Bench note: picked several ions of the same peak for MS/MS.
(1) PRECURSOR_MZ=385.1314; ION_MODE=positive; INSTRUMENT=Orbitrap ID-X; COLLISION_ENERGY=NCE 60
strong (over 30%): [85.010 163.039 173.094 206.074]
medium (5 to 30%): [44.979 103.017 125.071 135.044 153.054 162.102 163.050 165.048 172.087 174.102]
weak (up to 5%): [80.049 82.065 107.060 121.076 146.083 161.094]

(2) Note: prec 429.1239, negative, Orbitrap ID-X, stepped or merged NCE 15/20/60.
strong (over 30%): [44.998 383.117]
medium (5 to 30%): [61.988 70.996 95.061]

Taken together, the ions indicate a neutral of 384.1241 from 385.1314 as [M+H]+; 384.1257 from 429.1239 as [M+HCOO]-.
formula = C19H20N4O3S
fragments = from the [M+H]+ precursor, 206.074 C10H12N3S+; 163.039 C9H7O3+; 135.044 C8H7O2+; 103.017 C7H3O+; 80.049 C5H6N+
smiles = COC(=O)c1ccc(C(=O)NCCc2csc(-n3nc(C)cc3C)n2)cc1
